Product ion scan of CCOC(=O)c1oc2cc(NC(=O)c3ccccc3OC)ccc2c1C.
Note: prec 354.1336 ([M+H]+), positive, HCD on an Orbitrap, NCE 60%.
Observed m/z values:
(77.038 0.024), (79.054 0.053),
(95.049 0.136), (135.044 1.000)
